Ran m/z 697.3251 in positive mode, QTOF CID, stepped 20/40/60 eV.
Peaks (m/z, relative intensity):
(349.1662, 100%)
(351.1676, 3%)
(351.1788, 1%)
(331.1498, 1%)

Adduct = [2M+H]+
Neutral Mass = 348.1586
Formula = C20H20N4O2
Fragments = 349.1662 C20H21N4O2+
